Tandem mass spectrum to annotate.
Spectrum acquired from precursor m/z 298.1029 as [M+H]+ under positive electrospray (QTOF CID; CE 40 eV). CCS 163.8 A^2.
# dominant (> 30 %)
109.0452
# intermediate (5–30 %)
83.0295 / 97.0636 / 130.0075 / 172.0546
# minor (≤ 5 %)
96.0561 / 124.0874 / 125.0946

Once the [M+H]+ adduct is accounted for, M = 298.1029 - 1.0073 = 297.0956 Da.
Taking C13H16FN3O2S from the 36 candidates at 10 ppm (+3.0 ppm error, RDBE 7).
Explained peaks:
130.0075 C3H4N3OS+, loss of C10H13FO
109.0452 C7H6F+, loss of C6H11N3O2S; fluorobenzyl
96.0561 C4H6N3+, loss of C9H11FO2S
Likely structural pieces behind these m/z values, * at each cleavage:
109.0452 *Cc1cccc(F)c1
96.0561 *Cc1cc(N*)n[nH]1
Solution: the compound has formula C13H16FN3O2S and SMILES C(c1cccc(F)c1)S(=O)(=O)Nc1cc(CCC)[nH]n1.
